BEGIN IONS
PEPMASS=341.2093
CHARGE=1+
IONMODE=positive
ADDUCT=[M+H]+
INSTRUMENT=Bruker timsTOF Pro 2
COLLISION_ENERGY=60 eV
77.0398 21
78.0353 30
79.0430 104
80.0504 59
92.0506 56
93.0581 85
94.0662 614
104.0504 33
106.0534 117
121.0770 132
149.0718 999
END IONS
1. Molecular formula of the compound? C18H24N6O
2. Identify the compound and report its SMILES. c1cc(C)nnc1NC1CCN(C(=O)c2ccc(N(C)C)nc2)CC1
